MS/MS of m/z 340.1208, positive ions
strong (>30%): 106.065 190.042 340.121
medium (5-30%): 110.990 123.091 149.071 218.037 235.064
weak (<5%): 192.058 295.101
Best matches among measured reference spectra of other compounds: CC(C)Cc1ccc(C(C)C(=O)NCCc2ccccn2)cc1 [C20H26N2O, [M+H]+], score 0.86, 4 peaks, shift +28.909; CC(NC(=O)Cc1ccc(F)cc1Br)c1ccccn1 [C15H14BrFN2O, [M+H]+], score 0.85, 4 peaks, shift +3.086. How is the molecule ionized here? [M+H]+. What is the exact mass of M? 339.1138. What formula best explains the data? C19H18ClN3O. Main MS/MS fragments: 190.042 C11H9ClN+; 149.071 C8H9N2O+; 106.065 C7H8N+. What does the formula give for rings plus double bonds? 12. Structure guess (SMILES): CC(NC(=O)Cc1cccn1-c1cccc(Cl)c1)c1cccnc1. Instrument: Orbitrap ID-X. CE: NCE 30.
